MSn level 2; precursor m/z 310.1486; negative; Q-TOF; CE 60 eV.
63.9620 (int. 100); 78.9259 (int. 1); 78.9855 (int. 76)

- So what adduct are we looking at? [M-H]-
- Which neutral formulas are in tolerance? C14H19F2N5O (+0.4 ppm), C16H25NO3S (+1.2 ppm), C13H23F2NO5 (+4.7 ppm), C9H22FN7O2S (+6.1 ppm); 25 CHNOPSFCl formulas within 10 ppm
- So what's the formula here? C16H25NO3S
- Looking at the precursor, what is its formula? C16H24NO3S-
- Name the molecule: N-[1-(3,5-dimethylphenyl)ethyl]-2-(2-methylpropanesulfonyl)acetamide
- Please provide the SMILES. Cc1cc(C)cc(C(C)NC(=O)CS(=O)(=O)CC(C)C)c1
